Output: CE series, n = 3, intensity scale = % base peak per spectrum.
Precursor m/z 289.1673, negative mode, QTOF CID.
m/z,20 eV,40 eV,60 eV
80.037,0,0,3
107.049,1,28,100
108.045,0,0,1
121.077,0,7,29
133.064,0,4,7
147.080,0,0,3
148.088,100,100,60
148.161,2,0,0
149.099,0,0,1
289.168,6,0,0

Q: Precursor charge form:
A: [M-H]-
Q: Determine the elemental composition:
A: C15H22N4O2
Q: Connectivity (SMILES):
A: CCOC1CC(NC(=O)Nc2cnc(CC3CC3)nc2)C1
